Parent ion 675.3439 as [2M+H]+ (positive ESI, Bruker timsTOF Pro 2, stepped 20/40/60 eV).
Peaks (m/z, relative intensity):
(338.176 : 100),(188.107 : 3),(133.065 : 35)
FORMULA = C21H23NO3
SMILES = Cc1ccc(C(=O)N2CCC(c3ccccc3C(=O)O)CC2)cc1C
